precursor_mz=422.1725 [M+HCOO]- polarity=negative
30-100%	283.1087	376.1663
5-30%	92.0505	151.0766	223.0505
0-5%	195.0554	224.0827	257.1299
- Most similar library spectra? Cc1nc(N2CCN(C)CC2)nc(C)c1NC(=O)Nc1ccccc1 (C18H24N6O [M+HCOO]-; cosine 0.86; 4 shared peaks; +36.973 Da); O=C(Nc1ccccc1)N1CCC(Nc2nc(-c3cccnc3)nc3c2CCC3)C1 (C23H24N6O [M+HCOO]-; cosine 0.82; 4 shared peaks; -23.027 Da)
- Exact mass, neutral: 377.1739
- Give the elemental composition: C22H23N3O3
- What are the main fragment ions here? 376.1663 C22H22N3O3-; 283.1087 C16H15N2O3-; 223.0505 C13H7N2O2-; 151.0766 C9H11O2-; 92.0505 C6H6N-
- Structural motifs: urea, benzene ring, pyridine
- Best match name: 1-phenyl-3-{[2-(2-propoxyphenoxy)pyridin-3-yl]methyl}urea
- Inferred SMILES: CCCOc1ccccc1Oc1ncccc1CNC(=O)Nc1ccccc1
- Which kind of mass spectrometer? Bruker timsTOF Pro 2
- Which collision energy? 20 eV
- CCS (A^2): 205.9
